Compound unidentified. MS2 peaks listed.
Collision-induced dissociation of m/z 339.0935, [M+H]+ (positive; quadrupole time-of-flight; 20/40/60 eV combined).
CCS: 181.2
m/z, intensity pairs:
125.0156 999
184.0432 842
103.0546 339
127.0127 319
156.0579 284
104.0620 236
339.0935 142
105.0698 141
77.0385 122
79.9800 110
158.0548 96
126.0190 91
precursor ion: C16H20ClN2O2S+
fragments: 184.0432 C8H10NO2S+; 156.0579 C8H11ClN+; 125.0156 C7H6Cl+; 104.0620 C8H8+; 103.0546 C8H7+
formula: C16H19ClN2O2S
rdbe: 8
smiles: CC(c1cccc(S(N)(=O)=O)c1)N(C)Cc1ccc(Cl)cc1
